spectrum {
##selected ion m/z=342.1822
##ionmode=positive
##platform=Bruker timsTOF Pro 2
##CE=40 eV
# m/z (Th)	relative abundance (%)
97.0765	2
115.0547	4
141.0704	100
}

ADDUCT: [M+H]+
CANDIDATE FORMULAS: C18H28ClNO3 (-2.5 ppm), C19H23N3O3 (+2.9 ppm), C24H23NO (-8.9 ppm); 41 CHNOPSFCl formulas within 10 ppm
FORMULA: C19H23N3O3
FRAGMENTS: 141.0704 C11H9+
GROUPS: carboxylic acid, amide, tertiary amine, benzene ring, piperazine
SMILES: O=C(O)CNC(=O)CN1CCN(Cc2cccc3ccccc23)CC1
